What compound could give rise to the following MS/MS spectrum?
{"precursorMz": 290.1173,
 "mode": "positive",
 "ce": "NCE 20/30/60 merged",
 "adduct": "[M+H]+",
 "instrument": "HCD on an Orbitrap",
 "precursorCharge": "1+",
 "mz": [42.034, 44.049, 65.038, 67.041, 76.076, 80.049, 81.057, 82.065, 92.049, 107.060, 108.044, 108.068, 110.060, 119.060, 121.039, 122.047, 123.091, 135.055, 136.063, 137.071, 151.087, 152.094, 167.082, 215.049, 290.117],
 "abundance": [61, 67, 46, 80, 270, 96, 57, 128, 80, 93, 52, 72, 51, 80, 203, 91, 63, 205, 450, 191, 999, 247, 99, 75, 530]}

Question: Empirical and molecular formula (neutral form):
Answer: C11H19N3O4S
Question: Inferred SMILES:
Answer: CCNS(=O)(=O)c1cc(OC)ncc1NCCOC
